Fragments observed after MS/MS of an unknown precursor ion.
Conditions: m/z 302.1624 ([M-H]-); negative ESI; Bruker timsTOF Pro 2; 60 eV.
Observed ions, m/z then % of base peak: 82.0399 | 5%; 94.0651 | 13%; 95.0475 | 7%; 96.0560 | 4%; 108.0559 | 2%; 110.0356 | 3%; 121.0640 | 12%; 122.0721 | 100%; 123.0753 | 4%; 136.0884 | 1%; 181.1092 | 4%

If [M-H]- is correct, the neutral compound is 302.1624 + 1.0073 = 303.1697 Da.
Of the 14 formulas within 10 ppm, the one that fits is C15H21N5O2 (+0.5 ppm, RDBE 8).
Assign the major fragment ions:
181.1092 C8H13N4O-, loss of C7H7NO
122.0721 C6H8N3-, loss of C9H12N2O2
96.0560 C4H6N3-, loss of C11H14N2O2
94.0651 C6H8N-, loss of C9H12N4O2
82.0399 C3H4N3-, loss of C12H16N2O2
Putative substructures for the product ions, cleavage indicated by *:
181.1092 *NCC1CCC(c2n[nH]c(C)n2)O1
122.0721 *CCC(*)c1n[nH]c(C)n1
96.0560 *C(*)c1n[nH]c(C)n1
94.0651 *c1[nH]c(C)cc1C
The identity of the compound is Cc1cc(C)c(C(=O)NCC2CCC(c3n[nH]c(C)n3)O2)[nH]1, formula C15H21N5O2.
